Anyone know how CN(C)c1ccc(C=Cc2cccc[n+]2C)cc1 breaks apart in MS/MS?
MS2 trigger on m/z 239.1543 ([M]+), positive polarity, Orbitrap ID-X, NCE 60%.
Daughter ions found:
s > 30 %: [223.1230]
m 5–30 %: [134.0962, 209.1074, 146.0962, 239.1544]
w ≤ 5 %: [224.1310, 147.1041, 118.0649, 207.0921, 195.1041, 208.1126]
